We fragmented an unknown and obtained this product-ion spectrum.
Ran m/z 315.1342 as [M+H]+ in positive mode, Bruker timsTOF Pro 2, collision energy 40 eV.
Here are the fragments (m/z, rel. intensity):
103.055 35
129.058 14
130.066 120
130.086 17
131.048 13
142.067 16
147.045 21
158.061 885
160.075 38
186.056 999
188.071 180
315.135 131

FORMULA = C17H18N2O4
NAME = 1-[6-(furan-2-yl)-2-methylpyridine-3-carbonyl]piperidine-3-carboxylic acid
SMILES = Cc1nc(-c2ccco2)ccc1C(=O)N1CCCC(C(=O)O)C1
